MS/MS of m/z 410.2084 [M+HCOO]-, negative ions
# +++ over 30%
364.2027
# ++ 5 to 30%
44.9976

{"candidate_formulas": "C22H27N3O2 (-0.4 ppm), C12H25F2N9O2 (+0.7 ppm), C17H28ClN7 (+2.0 ppm), C15H27N9S (-2.2 ppm); 16 CHNOPSFCl formulas within 5 ppm", "formula": "C22H27N3O2", "smiles": "Cc1ccc2c(C(=O)N3CCCCCC3)cc(NC(=O)C3CCC3)cc2n1", "name": "N-[5-(AZEPANE-1-CARBONYL)-2-METHYLQUINOLIN-7-YL]CYCLOBUTANECARBOXAMIDE", "instrument": "Orbitrap ID-X", "collision_energy": "20% (normalized)"}
